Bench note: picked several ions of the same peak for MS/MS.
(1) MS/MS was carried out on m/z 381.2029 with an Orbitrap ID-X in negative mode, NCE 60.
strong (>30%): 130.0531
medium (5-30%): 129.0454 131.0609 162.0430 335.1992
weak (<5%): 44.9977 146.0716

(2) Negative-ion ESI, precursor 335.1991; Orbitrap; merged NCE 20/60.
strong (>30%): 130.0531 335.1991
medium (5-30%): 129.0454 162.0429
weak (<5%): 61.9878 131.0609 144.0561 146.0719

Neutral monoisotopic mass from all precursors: 336.2047 from 381.2029 as [M+HCOO]-; 336.2064 from 335.1991 as [M-H]-.
FORMULA: C19H24N6
FRAGMENTS: from the [M-H]- precursor, 131.0609 C8H7N2-, 130.0531 C8H6N2-, 129.0454 C8H5N2-
SMILES: CCc1cc(N2CCC(NCc3ccc4nc[nH]c4c3)CC2)ncn1
